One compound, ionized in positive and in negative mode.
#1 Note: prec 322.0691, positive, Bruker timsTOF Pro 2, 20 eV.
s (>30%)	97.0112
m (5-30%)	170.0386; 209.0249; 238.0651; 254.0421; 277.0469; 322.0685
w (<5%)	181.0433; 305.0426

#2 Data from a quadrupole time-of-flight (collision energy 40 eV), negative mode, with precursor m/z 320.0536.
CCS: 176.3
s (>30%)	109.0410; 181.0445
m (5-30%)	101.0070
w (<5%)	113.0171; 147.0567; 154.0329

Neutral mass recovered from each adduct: 321.0618 from 322.0691 as [M+H]+, 321.0609 from 320.0536 as [M-H]-.
Formula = C14H15N3O2S2
Fragments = from the [M-H]- precursor, 181.0445 C8H9N2OS-, 154.0329 C7H8NOS-
Smiles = O=C(Cc1csc(NC(=O)C2CC2)n1)NCc1cccs1
Name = N-[4-({[(thiophen-2-yl)methyl]carbamoyl}methyl)-1,3-thiazol-2-yl]cyclopropanecarboxamide
